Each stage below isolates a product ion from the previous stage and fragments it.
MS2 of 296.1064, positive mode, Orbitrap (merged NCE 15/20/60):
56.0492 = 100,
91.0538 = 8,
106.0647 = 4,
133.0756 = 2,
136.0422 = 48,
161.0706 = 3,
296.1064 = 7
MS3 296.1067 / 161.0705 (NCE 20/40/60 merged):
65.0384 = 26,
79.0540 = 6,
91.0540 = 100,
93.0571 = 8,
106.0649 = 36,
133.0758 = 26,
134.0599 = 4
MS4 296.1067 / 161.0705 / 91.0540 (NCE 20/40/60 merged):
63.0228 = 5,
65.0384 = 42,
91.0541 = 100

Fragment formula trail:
C13H18N3O3S+, minus C4H9NO2S gives C9H9N2O+, minus C2H2N2O gives C7H7+
{"adduct": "[M+H]+", "formula": "C13H17N3O3S", "smiles": "CS(=O)(=O)CCC(N)c1nc(Cc2ccccc2)no1", "name": "1-(3-benzyl-1,2,4-oxadiazol-5-yl)-3-(methylsulfonyl)propan-1-amine"}
